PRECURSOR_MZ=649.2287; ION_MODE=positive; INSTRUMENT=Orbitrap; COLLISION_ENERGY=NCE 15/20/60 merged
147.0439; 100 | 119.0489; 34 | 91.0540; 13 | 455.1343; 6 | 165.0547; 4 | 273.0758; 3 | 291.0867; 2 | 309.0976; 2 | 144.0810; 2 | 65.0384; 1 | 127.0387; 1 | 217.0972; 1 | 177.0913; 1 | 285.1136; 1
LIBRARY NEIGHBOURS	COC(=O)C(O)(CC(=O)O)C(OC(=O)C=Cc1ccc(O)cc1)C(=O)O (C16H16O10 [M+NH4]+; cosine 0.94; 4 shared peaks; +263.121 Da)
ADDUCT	[M+H]+
CANDIDATE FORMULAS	C32H42ClF4O3PS (-0.4 ppm), C35H36O12 (+1.2 ppm), C22H39Cl2FN8O9 (+2.0 ppm), C32H31F3N8O2S (-4.4 ppm); 500 CHNOPSFCl formulas within 5 ppm
FORMULA	C35H36O12
FRAGMENTS	455.1343 C24H23O9+; 165.0547 C9H9O3+; 147.0439 C9H7O2+; 119.0489 C8H7O+; 91.0540 C7H7+
CLASS	Cinnamic acids and derivatives / Hydroxycinnamic acids and derivatives
GROUPS	ester, phenol, alcohol, benzene ring
SMILES	CC1CC(OC2OC(COC(=O)C=Cc3ccc(O)cc3)C(OC(=O)C=Cc3ccc(O)cc3)C(O)C2O)Cc2cc(O)cc(O)c21
NAME	feroxin B
